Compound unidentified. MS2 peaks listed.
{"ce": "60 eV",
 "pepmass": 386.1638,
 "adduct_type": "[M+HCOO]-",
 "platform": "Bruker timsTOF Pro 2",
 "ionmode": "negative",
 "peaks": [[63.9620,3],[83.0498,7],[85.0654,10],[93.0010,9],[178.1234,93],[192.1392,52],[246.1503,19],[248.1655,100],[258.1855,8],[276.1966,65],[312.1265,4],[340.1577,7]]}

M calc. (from [M+HCOO]-): 386.1638 - 44.9982 = 341.1656 Da
Formula: C17H27NO4S, -1.4 ppm, RDBE 5 (one of 37 candidates at 10 ppm).
Fragments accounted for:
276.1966 C17H26NO2-, loss of CH2O4S
248.1655 C15H22NO2-, loss of C3H6O4S
246.1503 C15H20NO2-, loss of C3H8O4S
192.1392 C12H18NO-, loss of C6H10O5S
178.1234 C11H16NO-, loss of C7H12O5S
93.0010 C2H5O2S-, loss of C16H23NO4
85.0654 C5H9O-, loss of C13H19NO5S
Matched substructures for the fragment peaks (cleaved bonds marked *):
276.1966 *CCC(O)(CC*)CNC(=O)C1C2CC3CC(C2)CC1C3
192.1392 *CNC(=O)C1C2CC3CC(C2)CC1C3
178.1234 *NC(=O)C1C2CC3CC(C2)CC1C3
ID: O=C(NCC1(O)CCS(=O)(=O)CC1)C1C2CC3CC(C2)CC1C3  FORMULA: C17H27NO4S
Stereoisomers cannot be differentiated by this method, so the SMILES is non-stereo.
